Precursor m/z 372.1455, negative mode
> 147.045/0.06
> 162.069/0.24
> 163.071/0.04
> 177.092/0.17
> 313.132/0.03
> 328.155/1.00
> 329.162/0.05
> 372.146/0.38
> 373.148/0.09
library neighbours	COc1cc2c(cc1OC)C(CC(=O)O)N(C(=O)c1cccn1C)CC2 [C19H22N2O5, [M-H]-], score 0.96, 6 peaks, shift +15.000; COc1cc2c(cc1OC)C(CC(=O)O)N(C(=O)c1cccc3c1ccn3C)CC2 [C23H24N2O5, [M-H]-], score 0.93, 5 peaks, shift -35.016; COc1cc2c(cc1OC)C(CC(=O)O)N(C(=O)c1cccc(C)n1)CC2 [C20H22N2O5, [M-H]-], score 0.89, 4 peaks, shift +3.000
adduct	[M-H]-
neutral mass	373.1525
candidate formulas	C20H23NO6 (+0.6 ppm), C15H26F3NO4S (-1.8 ppm), C14H24FN7S2 (+2.4 ppm); 74 CHNOPSFCl formulas within 10 ppm
formula	C20H23NO6
precursor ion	C20H22NO6-
fragments	328.155 C19H22NO4-, 177.092 C11H13O2-, 162.069 C10H10O2-
name	2-[2-(2,5-dimethylfuran-3-carbonyl)-6,7-dimethoxy-1,2,3,4-tetrahydroisoquinolin-1-yl]acetic acid
smiles	COc1cc2c(cc1OC)C(CC(=O)O)N(C(=O)c1cc(C)oc1C)CC2
instrument	Bruker timsTOF Pro 2
collision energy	20 eV
ccs	210.1
